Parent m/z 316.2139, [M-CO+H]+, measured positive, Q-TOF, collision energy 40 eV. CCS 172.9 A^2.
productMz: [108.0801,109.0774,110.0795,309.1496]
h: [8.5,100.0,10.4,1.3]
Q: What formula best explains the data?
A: C18H25N5O2
Q: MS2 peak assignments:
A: 109.0774 C6H9N2+; 108.0801 C7H10N+
Q: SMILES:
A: CC1Cc2c(C(=O)N3Cc4cn[nH]c4CC(C)(C)C3)n[nH]c2C(C)O1
